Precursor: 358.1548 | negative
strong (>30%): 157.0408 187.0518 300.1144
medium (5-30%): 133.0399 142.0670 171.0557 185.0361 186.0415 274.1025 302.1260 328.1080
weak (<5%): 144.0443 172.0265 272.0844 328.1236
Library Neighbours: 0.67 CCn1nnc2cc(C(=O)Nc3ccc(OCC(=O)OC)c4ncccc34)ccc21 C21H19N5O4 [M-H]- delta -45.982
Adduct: [M-H]-
Formula: C22H21N3O2
Fragments: 300.1144 C19H14N3O-; 187.0518 C10H7N2O2-; 171.0557 C10H7N2O-; 157.0408 C9H5N2O-; 142.0670 C10H8N-
Smiles: CCN1C(=O)CCc2cc(NC(=O)c3ccc4nc(C)ccc4c3)ccc21
Instrument: Bruker timsTOF Pro 2
Collision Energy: 60 eV
Ccs: 209.6
